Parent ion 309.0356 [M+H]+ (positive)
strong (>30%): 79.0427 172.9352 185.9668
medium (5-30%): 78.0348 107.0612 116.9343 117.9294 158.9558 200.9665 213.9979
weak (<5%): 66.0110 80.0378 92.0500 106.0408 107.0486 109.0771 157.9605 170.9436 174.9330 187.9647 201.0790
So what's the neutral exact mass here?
308.0273
Molecular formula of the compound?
C12H13BrN4O
Substructures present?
amide; pyridine; pyrazole; aryl bromide
In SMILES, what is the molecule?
N(C)(C(=O)c1nn(CC)cc1Br)c1cccnc1
Which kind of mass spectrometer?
Bruker timsTOF Pro 2
Collision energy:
60 eV
Collision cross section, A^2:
165.0
